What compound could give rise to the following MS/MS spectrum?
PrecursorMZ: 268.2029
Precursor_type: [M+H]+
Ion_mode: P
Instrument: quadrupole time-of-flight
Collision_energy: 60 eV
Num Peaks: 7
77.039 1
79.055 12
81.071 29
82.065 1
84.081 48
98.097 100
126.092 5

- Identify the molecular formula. C14H25N3O2
- Detected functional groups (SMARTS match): amide; primary amine; piperidine
- Tentative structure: CC(=O)NC1CCCN(C(=O)C2(N)CCCCC2)C1
